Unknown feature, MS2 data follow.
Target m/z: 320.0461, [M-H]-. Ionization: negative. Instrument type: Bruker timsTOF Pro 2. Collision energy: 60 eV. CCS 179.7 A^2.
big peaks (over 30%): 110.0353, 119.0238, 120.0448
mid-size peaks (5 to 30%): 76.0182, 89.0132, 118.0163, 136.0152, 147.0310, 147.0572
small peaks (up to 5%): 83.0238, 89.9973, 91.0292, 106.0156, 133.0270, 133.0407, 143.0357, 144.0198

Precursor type [M-H]-; M(neutral) = 320.0461 + 1.0073 = 321.0534 Da.
Tolerance 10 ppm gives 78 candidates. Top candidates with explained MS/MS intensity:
C12H11N5O4S +0.6 ppm, 100%
C12H8F5N3O2 -0.9 ppm, 100%
C9H9F2N5O6 +4.0 ppm, 100%
Fragments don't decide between C12H11N5O4S and C12H8F5N3O2 here. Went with C12H11N5O4S (+0.6 ppm, RDBE 10).
Fragments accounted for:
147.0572 C8H7N2O-, loss of C4H3N3O3S
119.0238 C6H3N2O-, loss of C6H7N3O3S
110.0353 C4H4N3O-, loss of C8H6N2O3S
91.0292 C5H3N2-, loss of C7H7N3O4S
89.0132 C5HN2-, loss of C7H9N3O4S
Structural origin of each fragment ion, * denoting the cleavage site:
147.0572 *c1cnc2onc(CC)c2c1
119.0238 *c1cnc2onc(*)c2c1
110.0353 *Nc1ccc(O)nn1
This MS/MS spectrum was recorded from CCc1noc2ncc(S(=O)(=O)Nc3ccc(O)nn3)cc12, which has the formula C12H11N5O4S.
